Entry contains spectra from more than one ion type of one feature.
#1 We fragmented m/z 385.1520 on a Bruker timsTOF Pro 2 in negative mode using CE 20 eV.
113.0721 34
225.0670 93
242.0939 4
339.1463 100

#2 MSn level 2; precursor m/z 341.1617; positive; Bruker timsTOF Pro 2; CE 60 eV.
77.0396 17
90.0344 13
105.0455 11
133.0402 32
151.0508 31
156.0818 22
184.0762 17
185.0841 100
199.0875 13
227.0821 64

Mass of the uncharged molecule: 340.1538 from 385.1520 as [M+HCOO]-; 340.1544 from 341.1617 as [M+H]+.
Formula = C18H20N4O3
Fragments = from the [M+H]+ precursor, 227.0821 C13H11N2O2+; 185.0841 C10H9N4+; 156.0818 C11H10N+; 151.0508 C7H7N2O2+; 133.0402 C7H5N2O+
Smiles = NC(=O)C1CCN(C(=O)NCc2ccnc(Oc3ccccc3)c2)C1
